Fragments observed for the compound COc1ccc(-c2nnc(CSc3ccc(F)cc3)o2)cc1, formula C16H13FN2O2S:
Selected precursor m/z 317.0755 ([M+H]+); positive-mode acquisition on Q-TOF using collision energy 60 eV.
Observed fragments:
strong (>30%): 77.039 135.045
medium (5-30%): 92.026 107.050 [C7H7O+]
weak (<5%): 79.055 133.063
